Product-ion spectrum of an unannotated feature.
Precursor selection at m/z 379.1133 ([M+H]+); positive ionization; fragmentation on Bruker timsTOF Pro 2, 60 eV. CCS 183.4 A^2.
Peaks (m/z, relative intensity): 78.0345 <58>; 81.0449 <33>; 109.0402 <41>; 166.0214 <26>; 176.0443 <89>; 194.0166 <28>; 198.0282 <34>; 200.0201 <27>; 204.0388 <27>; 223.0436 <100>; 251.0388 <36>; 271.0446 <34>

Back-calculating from [M+H]+, 379.1133 - 1.0073 yields a neutral mass of 378.1060 Da.
151 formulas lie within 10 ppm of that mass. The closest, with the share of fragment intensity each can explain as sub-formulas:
C18H17ClF2N4O +0.3 ppm, 100%
C17H17F2N4O2P +0.8 ppm, 100%
C12H15N10O3P -1.6 ppm, 100%
C16H13F3N6O2 +2.2 ppm, 100%
C14H18F3N4O3P -2.2 ppm, 100%
The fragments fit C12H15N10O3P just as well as C16H13F3N6O2, but the true formula is C16H13F3N6O2 (+2.2 ppm, RDBE 12).
Which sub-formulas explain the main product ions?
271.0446 C10H6F3N4O2+, loss of C6H8N2
251.0388 C10H5F2N4O2+, loss of C6H9FN2
198.0282 C8H3F3N3+, loss of C8H11N3O2
109.0402 C5H5N2O+, loss of C11H9F3N4O
81.0449 C4H5N2+, loss of C12H9F3N4O2
Confirmed: COc1ccc(-n2ncc(C(=O)N(C)c3ccccn3)c2C(F)(F)F)nn1 (C16H13F3N6O2).
